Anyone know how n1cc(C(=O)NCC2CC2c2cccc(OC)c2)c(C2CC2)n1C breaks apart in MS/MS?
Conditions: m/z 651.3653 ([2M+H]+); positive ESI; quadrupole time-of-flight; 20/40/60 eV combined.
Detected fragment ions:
above 30% of base peak at m/z 326.1862.
5-30% at m/z 121.0766 / 149.0714 / 161.0953.
below 5% at m/z 105.0692.
Ion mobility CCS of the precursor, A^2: 244.0
